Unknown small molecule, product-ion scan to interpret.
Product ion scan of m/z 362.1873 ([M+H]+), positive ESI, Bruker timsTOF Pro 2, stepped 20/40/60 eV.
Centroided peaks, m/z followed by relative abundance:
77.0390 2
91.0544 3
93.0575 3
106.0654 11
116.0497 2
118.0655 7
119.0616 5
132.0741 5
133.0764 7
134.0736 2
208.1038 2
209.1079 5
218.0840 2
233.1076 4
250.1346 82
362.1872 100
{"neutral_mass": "361.1790", "fragments": "250.1346 C16H16N3+; 233.1076 C16H13N2+; 93.0575 C6H7N+", "formula": "C22H23N3O2", "groups": "amide, benzene ring, pyrazole", "smiles": "Cc1ccc(-c2cc(NC(=O)C3CCOCC3)n(-c3ccccc3)n2)cc1"}
